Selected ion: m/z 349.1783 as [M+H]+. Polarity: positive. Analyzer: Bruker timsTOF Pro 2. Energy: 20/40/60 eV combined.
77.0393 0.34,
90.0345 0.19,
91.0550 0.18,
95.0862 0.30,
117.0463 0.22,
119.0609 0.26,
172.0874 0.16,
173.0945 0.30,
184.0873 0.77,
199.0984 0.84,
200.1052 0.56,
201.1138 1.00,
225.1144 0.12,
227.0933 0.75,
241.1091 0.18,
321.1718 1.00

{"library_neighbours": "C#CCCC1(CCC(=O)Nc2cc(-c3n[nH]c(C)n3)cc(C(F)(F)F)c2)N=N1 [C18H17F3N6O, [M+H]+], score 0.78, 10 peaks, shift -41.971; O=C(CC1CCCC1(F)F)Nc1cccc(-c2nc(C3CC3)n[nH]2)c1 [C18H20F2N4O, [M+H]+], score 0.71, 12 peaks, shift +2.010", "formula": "C19H20N6O", "smiles": "C#CCCC1(CCC(=O)Nc2cccc(-c3nc(C4CC4)n[nH]3)c2)N=N1"}
